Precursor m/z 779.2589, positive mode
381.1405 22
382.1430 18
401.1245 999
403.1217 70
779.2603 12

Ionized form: [2M+Na]+. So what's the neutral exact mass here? 378.1346. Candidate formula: C19H23ClN2O4. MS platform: Bruker timsTOF Pro 2. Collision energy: 20/40/60 eV combined. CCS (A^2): 251.7.
